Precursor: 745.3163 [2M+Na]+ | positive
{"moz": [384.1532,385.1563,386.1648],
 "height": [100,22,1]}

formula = C18H23N3O5
fragments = 384.1532 C18H23N3NaO5+
rdbe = 9
instrument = Bruker timsTOF Pro 2
collision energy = 20 eV
ccs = 260.5
